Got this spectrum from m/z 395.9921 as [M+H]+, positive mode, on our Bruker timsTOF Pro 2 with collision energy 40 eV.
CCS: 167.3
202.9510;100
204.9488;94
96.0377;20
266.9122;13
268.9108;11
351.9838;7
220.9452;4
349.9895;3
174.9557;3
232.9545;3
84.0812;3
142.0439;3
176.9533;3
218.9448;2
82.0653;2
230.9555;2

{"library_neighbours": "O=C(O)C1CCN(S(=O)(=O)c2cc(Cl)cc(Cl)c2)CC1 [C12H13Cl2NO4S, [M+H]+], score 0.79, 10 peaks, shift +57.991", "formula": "C13H15BrFNO5S", "name": "(2S,5S)-1-(6-bromo-2-fluoro-3-methoxybenzenesulfonyl)-5-methylpyrrolidine-2-carboxylic acid", "smiles": "C1CC(C)N(S(=O)(=O)c2c(Br)ccc(OC)c2F)C1C(=O)O"}
